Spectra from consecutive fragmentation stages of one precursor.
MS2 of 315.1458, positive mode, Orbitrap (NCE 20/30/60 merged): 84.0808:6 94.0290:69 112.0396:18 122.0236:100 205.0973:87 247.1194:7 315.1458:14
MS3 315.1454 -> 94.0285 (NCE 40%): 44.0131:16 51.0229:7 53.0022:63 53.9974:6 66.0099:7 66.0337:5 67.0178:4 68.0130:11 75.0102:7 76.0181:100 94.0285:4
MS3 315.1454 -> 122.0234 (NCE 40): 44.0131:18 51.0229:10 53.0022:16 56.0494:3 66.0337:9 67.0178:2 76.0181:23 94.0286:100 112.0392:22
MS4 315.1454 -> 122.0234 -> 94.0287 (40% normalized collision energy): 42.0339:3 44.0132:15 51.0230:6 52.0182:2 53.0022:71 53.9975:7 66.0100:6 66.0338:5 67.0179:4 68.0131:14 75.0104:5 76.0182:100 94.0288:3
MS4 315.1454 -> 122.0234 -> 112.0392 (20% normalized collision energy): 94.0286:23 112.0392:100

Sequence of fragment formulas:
C16H19N4O3+ -(C11H15N3O2)-> C5H4NO+
C16H19N4O3+ -(C10H15N3O)-> C6H4NO2+ -(CO)-> C5H4NO+
Adduct	[M+H]+
Formula	C16H18N4O3
Smiles	O=C(c1cncc(O)c1)N1CCCCC1c1noc(C2CC2)n1
